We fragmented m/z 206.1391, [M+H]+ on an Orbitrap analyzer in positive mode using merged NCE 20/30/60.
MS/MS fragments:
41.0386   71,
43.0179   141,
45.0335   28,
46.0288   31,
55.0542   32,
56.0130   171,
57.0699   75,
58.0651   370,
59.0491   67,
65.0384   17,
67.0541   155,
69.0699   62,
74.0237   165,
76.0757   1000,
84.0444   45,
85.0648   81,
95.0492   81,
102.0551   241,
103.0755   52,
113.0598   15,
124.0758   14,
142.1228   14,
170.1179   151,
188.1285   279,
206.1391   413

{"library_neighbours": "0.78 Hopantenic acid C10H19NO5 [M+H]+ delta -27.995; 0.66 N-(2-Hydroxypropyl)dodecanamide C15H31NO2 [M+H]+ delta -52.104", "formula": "C9H19NO4", "precursor_ion": "C9H20NO4+", "neutral_losses": "H2O (water) to 188.1285", "diagnostic_ions": "57.0699 = butyl cation", "smiles": "CC(C)(CO)C(O)C(=O)NCCCO"}
